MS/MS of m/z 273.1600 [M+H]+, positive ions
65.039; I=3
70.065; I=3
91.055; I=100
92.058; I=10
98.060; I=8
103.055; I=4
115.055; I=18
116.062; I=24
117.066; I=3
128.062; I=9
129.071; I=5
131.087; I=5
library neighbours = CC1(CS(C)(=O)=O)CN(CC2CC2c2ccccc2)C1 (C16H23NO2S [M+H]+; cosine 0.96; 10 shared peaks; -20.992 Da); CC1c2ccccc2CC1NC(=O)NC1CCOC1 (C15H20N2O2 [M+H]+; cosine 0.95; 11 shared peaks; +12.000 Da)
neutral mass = 272.1525
candidate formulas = C16H20N2O2 (+0.9 ppm), C9H20N8S (-1.6 ppm), C11H21ClN6 (+4.0 ppm); 14 CHNOPSFCl formulas within 10 ppm
formula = C16H20N2O2
fragments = 116.062 C9H8+, 115.055 C9H7+, 91.055 C7H7+
smiles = CN1CC(C(=O)NCC2CC2c2ccccc2)CC1=O
name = 1-methyl-5-oxo-N-{[(1R,2R)-2-phenylcyclopropyl]methyl}pyrrolidine-3-carboxamide
instrument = Bruker timsTOF Pro 2
collision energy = 60 eV
ccs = 156.8
